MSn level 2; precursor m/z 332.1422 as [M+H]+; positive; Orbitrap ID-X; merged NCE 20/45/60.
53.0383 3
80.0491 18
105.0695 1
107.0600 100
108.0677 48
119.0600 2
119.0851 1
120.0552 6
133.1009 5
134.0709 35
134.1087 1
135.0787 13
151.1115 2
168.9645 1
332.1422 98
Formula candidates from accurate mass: C16H23ClFNO3 (-0.4 ppm), C17H21N3O2S (-1.6 ppm), C9H23ClFN7OS (-2.5 ppm), C12H24F2NO5P (-3.3 ppm); 26 CHNOPSFCl formulas within 5 ppm. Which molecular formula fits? C17H21N3O2S. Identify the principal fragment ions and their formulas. 134.0709 C7H8N3+; 108.0677 C6H8N2+; 107.0600 C6H7N2+. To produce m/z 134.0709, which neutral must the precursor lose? C10H14O2S. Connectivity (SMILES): Cc1cc(C)c(C)c(S(=O)(=O)N2CCc3ncncc3C2)c1C.
